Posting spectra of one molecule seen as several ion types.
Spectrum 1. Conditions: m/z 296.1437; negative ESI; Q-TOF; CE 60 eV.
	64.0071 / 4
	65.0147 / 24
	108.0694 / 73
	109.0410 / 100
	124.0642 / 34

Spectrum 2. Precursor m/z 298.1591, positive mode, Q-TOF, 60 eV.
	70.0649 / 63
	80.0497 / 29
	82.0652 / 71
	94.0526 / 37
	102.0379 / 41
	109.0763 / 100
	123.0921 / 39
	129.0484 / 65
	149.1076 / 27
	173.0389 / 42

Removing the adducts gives 297.1510 from 296.1437 as [M-H]-; 297.1518 from 298.1591 as [M+H]+.
{"formula": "C14H23N3O2S", "fragments": "from the [M+H]+ precursor, 129.0484 C5H9N2S+; 109.0763 C6H9N2+; 102.0379 C4H8NS+; 82.0652 C5H8N+; 70.0649 C4H8N+", "smiles": "CC(C)c1nc(S(=O)(=O)N(CC2CC2)CC2CC2)c[nH]1"}
